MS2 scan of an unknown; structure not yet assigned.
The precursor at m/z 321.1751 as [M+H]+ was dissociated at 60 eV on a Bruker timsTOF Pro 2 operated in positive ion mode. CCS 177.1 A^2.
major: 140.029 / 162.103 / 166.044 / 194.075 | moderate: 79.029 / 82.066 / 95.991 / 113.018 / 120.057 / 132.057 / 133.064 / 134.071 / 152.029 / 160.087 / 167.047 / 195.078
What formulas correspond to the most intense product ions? 194.075 C9H12N3S+; 166.044 C7H8N3S+; 162.103 C9H12N3+; 140.029 C5H6N3S+; 133.064 C9H9O+. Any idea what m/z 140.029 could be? C5H6N3S+. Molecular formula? C16H24N4OS. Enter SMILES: CC(C)Sc1ccc(N2CCCC(N3CCCC3=O)C2)nn1. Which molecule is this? 1-{1-[6-(propan-2-ylsulfanyl)pyridazin-3-yl]piperidin-3-yl}pyrrolidin-2-one.
